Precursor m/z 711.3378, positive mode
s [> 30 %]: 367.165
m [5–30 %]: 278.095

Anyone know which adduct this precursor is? [2M+Na]+. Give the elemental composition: C19H24N2O4. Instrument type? Bruker timsTOF Pro 2. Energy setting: 20/40/60 eV combined. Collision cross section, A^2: 240.9.
